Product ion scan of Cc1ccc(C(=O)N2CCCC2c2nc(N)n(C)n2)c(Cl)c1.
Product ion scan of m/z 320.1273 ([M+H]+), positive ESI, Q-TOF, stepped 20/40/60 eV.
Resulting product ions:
89.0392 = 10 | 90.0465 = 4 | 95.0610 = 2 | 99.0005 = 5 | 125.0158 = 41 | 139.0984 = 2 | 151.0986 = 21 | 153.0106 = 100 | 320.1286 = 68
Ion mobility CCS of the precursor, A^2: 175.5
